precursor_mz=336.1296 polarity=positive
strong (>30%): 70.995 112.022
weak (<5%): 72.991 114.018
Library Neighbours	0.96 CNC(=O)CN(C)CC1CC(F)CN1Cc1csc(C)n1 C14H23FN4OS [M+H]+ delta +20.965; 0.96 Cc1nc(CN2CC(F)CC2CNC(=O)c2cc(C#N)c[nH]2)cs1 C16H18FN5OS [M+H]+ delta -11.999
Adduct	[M+H]+
Formula	C15H18FN5OS
Fragments	112.022 C5H6NS+
Groups	amide; tertiary amine; pyrrolidine; thiazole
Smiles	Cc1nc(CN2CC(F)CC2CNC(=O)c2ccnnc2)cs1
Instrument	Bruker timsTOF Pro 2
Collision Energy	60 eV
Ccs	175.4
